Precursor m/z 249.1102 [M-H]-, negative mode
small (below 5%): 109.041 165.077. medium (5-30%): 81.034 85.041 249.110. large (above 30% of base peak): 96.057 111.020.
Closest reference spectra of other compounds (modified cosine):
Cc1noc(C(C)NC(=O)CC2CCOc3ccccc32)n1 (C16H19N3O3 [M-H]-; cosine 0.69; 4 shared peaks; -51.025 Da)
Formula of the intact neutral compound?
C10H14N6O2
Which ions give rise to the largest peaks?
96.057 C4H6N3-; 85.041 C3H5N2O-
Which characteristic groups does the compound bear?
urea; pyrazole
Report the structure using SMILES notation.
Cc1noc(C(C)NC(=O)Nc2ccnn2C)n1
Instrument:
Bruker timsTOF Pro 2
Which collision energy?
20 eV
CCS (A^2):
162.1
